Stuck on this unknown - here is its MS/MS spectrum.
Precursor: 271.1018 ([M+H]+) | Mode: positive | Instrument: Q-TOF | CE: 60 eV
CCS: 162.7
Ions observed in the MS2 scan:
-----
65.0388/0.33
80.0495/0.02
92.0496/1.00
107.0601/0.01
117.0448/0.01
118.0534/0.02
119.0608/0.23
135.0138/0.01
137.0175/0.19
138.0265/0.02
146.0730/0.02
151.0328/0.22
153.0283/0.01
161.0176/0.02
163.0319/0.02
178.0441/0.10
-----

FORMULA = C14H14N4S
GROUPS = pyridine, thiophene, pyrimidine
SMILES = Cc1sc2ncnc(NCc3cccnc3)c2c1C
NAME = 5,6-dimethyl-N-[(pyridin-3-yl)methyl]thieno[2,3-d]pyrimidin-4-amine
